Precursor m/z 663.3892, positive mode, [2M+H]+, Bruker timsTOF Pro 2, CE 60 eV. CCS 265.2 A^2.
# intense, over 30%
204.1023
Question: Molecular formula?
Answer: C18H25N3O3
Question: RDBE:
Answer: 8
Question: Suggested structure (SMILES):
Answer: Cc1cc(C(=O)NC2CCC(=O)NC2C)ccc1N1CCOCC1
